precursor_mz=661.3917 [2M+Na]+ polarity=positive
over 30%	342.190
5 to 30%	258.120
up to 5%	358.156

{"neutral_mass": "319.2008", "formula": "C16H25N5O2", "instrument": "Bruker timsTOF Pro 2", "collision_energy": "60 eV", "ccs": "250.8"}
